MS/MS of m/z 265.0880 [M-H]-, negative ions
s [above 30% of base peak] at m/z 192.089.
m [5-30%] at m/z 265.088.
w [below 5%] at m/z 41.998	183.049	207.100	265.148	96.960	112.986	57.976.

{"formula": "C10H14N6OS", "diagnostic_ions": "41.998 = cyanate", "rdbe": "7", "smiles": "n1nc(C)sc1NC(=O)N(C)Cc1cnn(C)c1", "instrument": "Orbitrap ID-X", "collision_energy": "NCE 30%"}
